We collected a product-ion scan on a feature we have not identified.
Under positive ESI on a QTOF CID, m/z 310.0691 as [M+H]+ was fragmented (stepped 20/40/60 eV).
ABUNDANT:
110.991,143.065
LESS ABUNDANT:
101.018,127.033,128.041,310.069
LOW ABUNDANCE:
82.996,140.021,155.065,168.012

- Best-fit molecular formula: C13H15N3O2S2
- Report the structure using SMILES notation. CC(C)c1cnc(NC(=O)CNC(=O)c2ccsc2)s1
